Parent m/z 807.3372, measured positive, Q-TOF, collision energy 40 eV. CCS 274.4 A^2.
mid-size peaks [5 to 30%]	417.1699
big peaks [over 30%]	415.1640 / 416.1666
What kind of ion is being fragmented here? [2M+Na]+. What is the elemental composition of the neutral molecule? C23H24N2O4.
